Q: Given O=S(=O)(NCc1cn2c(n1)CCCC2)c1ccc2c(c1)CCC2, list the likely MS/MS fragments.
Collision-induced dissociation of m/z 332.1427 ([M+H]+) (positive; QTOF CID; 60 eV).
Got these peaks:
{80.050, 27},{81.045, 20} <C4H5N2+>,{91.054, 28} <C7H7+>,{93.057, 27} <C6H7N+>,
{94.053, 83} <C5H6N2+>,{94.065, 21},{107.061, 84} <C6H7N2+>,{108.081, 60},
{118.065, 43} <C8H8N+>,{119.061, 21} <C7H7N2+>,{120.069, 114} <C7H8N2+>,{133.076, 24} <C8H9N2+>,
{135.092, 1000} <C8H11N2+>
